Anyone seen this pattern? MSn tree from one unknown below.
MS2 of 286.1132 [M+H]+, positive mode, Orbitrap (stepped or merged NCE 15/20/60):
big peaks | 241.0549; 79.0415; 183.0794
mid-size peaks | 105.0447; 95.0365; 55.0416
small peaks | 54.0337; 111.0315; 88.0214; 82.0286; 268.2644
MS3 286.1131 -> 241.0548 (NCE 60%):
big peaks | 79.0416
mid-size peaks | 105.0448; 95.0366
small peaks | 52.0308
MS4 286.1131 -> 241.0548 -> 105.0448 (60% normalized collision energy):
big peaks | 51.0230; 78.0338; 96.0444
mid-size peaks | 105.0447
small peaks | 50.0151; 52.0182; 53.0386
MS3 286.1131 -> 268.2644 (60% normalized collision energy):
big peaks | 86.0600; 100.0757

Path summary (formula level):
C14H16N5S+ -(C2H7N)-> C12H9N4S+ -(C6H4N2S)-> C6H5N2+
- MolecularFormula: C14H15N5S
- Compound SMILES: c1ccnc(C(=NNC(=S)N(C)C)c2ccccn2)c1
- Identify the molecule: Dp44mT
